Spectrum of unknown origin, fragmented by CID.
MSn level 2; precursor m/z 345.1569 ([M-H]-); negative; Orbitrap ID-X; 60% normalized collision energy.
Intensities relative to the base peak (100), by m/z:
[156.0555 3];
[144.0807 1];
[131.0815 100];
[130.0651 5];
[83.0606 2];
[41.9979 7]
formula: C17H22N4O4
smiles: Cc1cccc2c1ccn2CC(=O)NC(CCCNC(N)=O)C(=O)O
